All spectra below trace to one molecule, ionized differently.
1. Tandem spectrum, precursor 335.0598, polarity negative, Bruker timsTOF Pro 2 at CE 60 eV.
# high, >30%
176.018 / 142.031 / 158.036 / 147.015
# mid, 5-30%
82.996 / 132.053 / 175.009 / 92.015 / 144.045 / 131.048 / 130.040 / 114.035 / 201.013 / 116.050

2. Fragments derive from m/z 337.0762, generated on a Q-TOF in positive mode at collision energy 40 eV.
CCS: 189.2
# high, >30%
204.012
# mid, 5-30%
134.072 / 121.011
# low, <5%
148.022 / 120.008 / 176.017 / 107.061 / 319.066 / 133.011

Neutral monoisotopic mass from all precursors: 336.0671 from 335.0598 as [M-H]-; 336.0689 from 337.0762 as [M+H]+.
FORMULA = C17H12N4O2S
FRAGMENTS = from the [M+H]+ precursor, 204.012 C10H6NO2S+, 148.022 C8H6NS+, 134.072 C7H8N3+
SMILES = O=C(Nc1ccc2[nH]ncc2c1)c1ccc(-c2cccs2)[nH]c1=O
NAME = N-(1H-indazol-5-yl)-2-oxo-6-(thiophen-2-yl)-1,2-dihydropyridine-3-carboxamide
